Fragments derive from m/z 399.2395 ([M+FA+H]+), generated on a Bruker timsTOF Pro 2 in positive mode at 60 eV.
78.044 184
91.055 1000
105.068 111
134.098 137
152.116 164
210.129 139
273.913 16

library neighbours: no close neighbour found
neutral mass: 352.2263
formula: C21H28N4O
fragments: 210.129 C15H16N+; 134.098 C9H12N+; 91.055 C7H7+
diagnostic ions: 91.055 = benzyl/tropylium
rdbe: 10
smiles: CC1(C)CN(C(=O)c2cn[nH]c2)C1C1CCN(Cc2ccccc2)CC1
